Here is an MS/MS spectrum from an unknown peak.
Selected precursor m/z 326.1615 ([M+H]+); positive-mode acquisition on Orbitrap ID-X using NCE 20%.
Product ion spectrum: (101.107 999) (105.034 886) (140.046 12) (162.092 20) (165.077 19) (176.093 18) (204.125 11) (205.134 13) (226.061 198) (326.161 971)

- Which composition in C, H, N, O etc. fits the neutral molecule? C17H19N5O2
- Assigned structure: Nc1nccnc1C(=O)N1CCCN(C(=O)c2ccccc2)CC1
